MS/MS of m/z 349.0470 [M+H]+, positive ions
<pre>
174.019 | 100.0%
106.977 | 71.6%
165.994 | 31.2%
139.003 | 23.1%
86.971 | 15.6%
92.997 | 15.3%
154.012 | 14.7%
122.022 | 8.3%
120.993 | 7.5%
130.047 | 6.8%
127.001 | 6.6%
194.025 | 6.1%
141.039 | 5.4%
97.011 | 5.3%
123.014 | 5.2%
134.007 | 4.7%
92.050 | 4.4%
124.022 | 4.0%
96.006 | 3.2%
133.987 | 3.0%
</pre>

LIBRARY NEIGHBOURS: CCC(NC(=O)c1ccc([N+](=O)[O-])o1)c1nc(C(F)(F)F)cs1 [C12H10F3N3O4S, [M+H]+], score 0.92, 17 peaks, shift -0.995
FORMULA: C13H11F3N2O4S
SMILES: CCC(NC(=O)c1cc(C(=O)O)co1)c1nc(C(F)(F)F)cs1
INSTRUMENT: Bruker timsTOF Pro 2
COLLISION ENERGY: 60 eV
CCS: 174.4
